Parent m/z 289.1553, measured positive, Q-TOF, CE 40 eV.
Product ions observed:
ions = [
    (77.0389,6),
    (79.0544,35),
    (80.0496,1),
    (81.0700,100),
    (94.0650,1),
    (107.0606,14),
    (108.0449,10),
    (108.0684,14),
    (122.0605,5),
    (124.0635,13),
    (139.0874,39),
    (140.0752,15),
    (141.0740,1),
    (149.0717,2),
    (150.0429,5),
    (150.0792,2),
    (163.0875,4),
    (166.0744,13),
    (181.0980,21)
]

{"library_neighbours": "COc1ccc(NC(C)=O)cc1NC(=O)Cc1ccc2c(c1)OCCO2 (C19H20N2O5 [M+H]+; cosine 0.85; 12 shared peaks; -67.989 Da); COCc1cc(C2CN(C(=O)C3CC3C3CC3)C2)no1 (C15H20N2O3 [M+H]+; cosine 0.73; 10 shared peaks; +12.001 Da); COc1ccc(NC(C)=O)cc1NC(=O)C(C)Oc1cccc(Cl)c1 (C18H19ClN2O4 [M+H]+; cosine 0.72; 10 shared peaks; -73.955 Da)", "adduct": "[M+H]+", "neutral_mass": "288.1474", "formula": "C16H20N2O3", "fragments": "139.0874 C7H11N2O+, 81.0700 C6H9+, 79.0544 C6H7+", "diagnostic_ions": "77.0389 = phenyl", "smiles": "C1(C(=O)Nc2cc(NC(C)=O)ccc2OC)CC=CCC1"}
